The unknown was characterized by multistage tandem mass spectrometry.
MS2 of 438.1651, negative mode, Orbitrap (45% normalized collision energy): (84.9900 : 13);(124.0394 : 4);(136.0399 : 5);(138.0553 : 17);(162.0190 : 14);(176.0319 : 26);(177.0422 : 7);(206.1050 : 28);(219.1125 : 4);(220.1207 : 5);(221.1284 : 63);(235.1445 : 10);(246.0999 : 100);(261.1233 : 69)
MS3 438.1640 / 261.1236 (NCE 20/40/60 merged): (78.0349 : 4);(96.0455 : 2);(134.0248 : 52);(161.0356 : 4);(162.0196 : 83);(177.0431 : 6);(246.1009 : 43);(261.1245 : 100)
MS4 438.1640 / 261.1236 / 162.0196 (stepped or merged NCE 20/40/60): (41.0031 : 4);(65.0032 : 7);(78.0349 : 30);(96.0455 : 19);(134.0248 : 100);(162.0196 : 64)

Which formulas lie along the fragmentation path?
C21H23F3N3O4-, minus C7H6F3NO gives C14H17N2O3-, minus C6H13N gives C8H4NO3-
Name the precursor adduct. [M-H]-
Write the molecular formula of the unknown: C21H24F3N3O4
Give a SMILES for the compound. COc1cn(CC(=O)Nc2ccc(OC(F)(F)F)cc2)c(CN2CCCCC2)cc1=O
